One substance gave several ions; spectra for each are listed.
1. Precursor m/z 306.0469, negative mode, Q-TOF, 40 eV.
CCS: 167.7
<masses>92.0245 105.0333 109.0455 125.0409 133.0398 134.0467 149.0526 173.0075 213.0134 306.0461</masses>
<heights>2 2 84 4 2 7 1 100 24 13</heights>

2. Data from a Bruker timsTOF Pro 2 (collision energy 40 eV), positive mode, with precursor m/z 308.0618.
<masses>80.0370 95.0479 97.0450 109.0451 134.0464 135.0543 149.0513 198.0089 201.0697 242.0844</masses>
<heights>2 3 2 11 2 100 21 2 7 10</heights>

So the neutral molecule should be 307.0542 from 306.0469 as [M-H]-; 307.0545 from 308.0618 as [M+H]+.
{"formula": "C12H10FN5O2S", "fragments": "from the [M-H]- precursor, 173.0075 C7H6FO2S-; 134.0467 C5H4N5-; 109.0455 C7H6F-", "smiles": "Cc1cc(S(=O)(=O)Nc2nc3ncccn3n2)ccc1F", "name": "4-fluoro-3-methyl-N-{[1,2,4]triazolo[1,5-a]pyrimidin-2-yl}benzene-1-sulfonamide"}
